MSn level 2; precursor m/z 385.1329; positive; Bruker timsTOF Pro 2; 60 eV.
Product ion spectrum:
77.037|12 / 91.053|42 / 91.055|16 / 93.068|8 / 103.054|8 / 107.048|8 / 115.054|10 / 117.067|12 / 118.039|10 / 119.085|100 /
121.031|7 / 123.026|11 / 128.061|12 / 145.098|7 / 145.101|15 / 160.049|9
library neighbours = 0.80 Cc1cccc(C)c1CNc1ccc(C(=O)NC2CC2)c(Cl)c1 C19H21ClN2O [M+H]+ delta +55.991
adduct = [M+Na]+
neutral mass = 362.1442
formula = C19H20F2N2O3
fragments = 119.085 C9H11+, 118.039 C6H7NaO+, 115.054 C9H7+, 107.048 C7H7O+, 103.054 C8H7+
name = 2-{[2-(difluoromethoxy)phenyl]formamido}-N-[(4-ethylphenyl)methyl]acetamide
smiles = CCc1ccc(CNC(=O)CNC(=O)c2ccccc2OC(F)F)cc1
